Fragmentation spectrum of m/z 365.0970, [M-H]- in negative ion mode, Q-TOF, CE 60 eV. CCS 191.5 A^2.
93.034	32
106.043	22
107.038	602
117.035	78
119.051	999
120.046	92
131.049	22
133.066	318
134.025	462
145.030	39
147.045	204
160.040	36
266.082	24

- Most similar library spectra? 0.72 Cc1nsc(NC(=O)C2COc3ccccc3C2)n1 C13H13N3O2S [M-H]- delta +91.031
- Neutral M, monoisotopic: 366.1038
- Deduce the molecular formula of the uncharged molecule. C20H18N2O3S
- Which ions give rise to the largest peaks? 134.025 C7H4NO2-; 119.051 C8H7O-; 107.038 C6H5NO-
- Which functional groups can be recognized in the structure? amide; benzene ring; thiazole
- Give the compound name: N-{3-[(1,3-thiazol-4-yl)methoxy]phenyl}-3,4-dihydro-2H-1-benzopyran-3-carboxamide
- Report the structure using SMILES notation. O=C(Nc1cccc(OCc2cscn2)c1)C1COc2ccccc2C1
